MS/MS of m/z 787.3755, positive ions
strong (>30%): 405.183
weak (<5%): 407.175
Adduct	[2M+Na]+
Formula	C19H30N2O4S
Instrument	Bruker timsTOF Pro 2
Collision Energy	20 eV
Ccs	287.0
